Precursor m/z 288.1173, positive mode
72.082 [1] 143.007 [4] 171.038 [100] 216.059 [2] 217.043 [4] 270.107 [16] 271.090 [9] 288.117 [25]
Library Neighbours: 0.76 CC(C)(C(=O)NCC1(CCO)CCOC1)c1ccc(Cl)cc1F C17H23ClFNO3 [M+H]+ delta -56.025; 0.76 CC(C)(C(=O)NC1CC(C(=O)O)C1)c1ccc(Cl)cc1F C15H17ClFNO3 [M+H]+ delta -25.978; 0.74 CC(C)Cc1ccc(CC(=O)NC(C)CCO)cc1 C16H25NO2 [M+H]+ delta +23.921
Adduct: [M+H]+
Formula: C14H19ClFNO2
Smiles: CC(C)(C(=O)NC(C)CCO)c1ccc(Cl)cc1F
Instrument: Bruker timsTOF Pro 2
Collision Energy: 20 eV
Ccs: 163.2
